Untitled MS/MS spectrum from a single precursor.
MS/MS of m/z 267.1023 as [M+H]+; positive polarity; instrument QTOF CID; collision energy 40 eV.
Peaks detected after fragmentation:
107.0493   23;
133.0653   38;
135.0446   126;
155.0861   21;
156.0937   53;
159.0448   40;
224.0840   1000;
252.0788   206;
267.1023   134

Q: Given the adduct [M+H]+, what is the neutral mass? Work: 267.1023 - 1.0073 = 266.0950 Da.
The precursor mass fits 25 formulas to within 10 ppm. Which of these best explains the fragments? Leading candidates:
C8H16FN4O3P +2.3 ppm, 92%
C17H14O3 +2.7 ppm, 100%
C7H12F2N6O3 +4.2 ppm, 100%
C12H15ClN4O +6.0 ppm, 92%
Tie-break: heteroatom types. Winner C17H14O3 (+2.7 ppm, RDBE 11); runner-up C7H12F2N6O3 needs more element kinds.
Top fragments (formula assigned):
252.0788 C16H12O3+, loss of a methyl radical (CH3)
224.0840 C15H12O2+, loss of C2H3O
159.0448 C10H7O2+, loss of C7H8O
133.0653 C9H9O+, loss of C8H6O2
Fragments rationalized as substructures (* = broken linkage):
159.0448 *c1cc(=O)c2cc(C)ccc2o1
Chemical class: Phenylpropanoids and polyketides / Flavonoids
Name: 2-(4-Methoxyphenyl)-6-methyl-4H-chromen-4-one; Formula: C17H14O3; SMILES: COc1ccc(-c2cc(=O)c3cc(C)ccc3o2)cc1
